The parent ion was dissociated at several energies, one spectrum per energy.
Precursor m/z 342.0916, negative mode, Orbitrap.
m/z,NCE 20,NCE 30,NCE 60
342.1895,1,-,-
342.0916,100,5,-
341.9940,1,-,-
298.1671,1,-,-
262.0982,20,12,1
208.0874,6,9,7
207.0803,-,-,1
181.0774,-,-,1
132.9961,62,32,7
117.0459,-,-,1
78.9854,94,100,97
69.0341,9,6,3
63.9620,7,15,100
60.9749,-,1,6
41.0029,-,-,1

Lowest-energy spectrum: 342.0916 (C17H16N3O3S-) on top. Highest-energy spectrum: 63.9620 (O2S-) on top.
1. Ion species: [M-H]-
2. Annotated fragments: 262.0982 C16H12N3O-; 132.9961 C4H5O3S-; 78.9854 CH3O2S-; 63.9620 O2S-
3. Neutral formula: C17H17N3O3S
4. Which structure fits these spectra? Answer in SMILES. CS(=O)(=O)CCC(=O)Nc1ccc(-n2cnc3ccccc32)cc1
